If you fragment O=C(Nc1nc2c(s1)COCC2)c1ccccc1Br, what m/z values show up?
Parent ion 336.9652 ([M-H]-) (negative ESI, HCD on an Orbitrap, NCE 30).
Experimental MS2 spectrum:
78.9182 41
150.9963 24
227.0274 38
306.9536 100
336.9633 5
